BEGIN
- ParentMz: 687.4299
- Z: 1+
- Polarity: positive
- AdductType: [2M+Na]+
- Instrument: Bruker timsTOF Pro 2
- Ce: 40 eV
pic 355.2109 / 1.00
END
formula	C18H28N4O2
fragments	355.2109 C18H28N4NaO2+
